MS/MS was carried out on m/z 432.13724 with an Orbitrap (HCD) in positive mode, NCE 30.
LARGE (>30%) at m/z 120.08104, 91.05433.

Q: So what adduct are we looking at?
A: [M+H]+
Q: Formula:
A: C24H21N3O3S
Q: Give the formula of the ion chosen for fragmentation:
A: C24H22N3O3S+
Q: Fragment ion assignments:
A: 120.08104 C8H10N+, 91.05433 C7H7+
Q: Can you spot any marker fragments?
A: 91.05433 = benzyl/tropylium
Q: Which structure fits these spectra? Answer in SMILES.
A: N#Cc1c(NC(=O)C2COc3ccccc3O2)sc2c1CCN(Cc1ccccc1)C2
